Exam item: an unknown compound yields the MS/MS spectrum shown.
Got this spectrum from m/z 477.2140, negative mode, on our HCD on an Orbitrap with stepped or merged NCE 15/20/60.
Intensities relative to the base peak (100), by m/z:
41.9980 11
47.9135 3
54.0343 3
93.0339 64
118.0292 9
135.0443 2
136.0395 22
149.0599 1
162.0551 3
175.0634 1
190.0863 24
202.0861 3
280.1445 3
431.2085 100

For [M+HCOO]- the neutral molecule weighs 477.2140 - 44.9982 = 432.2158.
Against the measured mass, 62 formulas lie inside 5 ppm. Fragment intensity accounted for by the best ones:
C15H26F2N10O3 +0.1 ppm, 99%
C23H30F2N4S -0.3 ppm, 99%
C25H28N4O3 -0.8 ppm, 99%
Rather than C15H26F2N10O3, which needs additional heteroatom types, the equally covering C25H28N4O3 is selected (-0.8 ppm, RDBE 14).
Fragment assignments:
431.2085 C25H27N4O3-, loss of formic acid from the adduct (CH2O2)
280.1445 C17H18N3O-, loss of C9H11NO4
118.0292 C7H4NO-, loss of C19H25N3O4
41.9980 CNO-, loss of C25H29N3O4; cyanate
Q: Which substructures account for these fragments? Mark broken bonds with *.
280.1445 *C1CCN(C(=O)c2cc(-c3ccc(C)cc3C)n[nH]2)CC1
118.0292 *NC(=O)c1ccccc1*
Confirmed: COc1ccccc1C(=O)NC1CCN(C(=O)c2cc(-c3ccc(C)cc3C)n[nH]2)CC1 (C25H28N4O3).
